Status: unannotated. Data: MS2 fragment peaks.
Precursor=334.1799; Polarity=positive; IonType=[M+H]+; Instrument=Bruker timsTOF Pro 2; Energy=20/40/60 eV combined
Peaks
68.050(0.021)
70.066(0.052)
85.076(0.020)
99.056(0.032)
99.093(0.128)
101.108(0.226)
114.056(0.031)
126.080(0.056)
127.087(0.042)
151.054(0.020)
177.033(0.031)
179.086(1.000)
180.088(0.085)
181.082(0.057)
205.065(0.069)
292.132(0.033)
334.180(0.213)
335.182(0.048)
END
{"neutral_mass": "333.1722", "formula": "C14H27N3O4S", "smiles": "CC(C)OC1CC(NC(=O)N2CCCN(S(C)(=O)=O)CC2)C1"}
